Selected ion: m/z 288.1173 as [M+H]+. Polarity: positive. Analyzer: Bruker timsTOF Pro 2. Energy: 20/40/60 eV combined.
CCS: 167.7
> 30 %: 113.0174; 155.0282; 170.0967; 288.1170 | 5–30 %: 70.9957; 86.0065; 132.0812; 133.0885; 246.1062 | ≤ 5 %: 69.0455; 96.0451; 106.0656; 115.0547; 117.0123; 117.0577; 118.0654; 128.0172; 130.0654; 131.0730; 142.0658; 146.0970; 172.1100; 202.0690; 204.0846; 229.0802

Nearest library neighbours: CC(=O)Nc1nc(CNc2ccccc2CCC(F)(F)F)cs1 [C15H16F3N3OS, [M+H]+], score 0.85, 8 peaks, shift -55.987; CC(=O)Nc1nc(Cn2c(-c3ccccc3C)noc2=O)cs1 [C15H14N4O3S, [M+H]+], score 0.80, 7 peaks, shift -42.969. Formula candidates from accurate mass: C15H17N3OS (+2.8 ppm), C7H21N5O3S2 (+5.0 ppm), C7H13F4N7O (-6.1 ppm); 30 CHNOPSFCl formulas within 10 ppm. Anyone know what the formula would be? C15H17N3OS. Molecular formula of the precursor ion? C15H18N3OS+. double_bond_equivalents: 9. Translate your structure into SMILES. CC(=O)Nc1nc(CN2CCCc3ccccc32)cs1.
